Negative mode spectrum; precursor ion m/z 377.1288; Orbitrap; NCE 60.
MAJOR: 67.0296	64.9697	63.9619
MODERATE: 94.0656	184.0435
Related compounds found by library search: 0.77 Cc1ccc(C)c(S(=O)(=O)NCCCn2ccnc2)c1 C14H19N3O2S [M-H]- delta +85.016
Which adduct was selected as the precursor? [M-H]-
Formula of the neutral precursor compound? C17H22N4O4S
Elemental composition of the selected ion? C17H21N4O4S-
Assigned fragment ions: 184.0435 C8H10NO2S-, 67.0296 C3H3N2-, 64.9697 HO2S-, 63.9619 O2S-
Structure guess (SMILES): n1(C2CCCN(S(=O)(=O)c3cccc(N(C)C)c3)C2)cc(C(=O)O)cn1
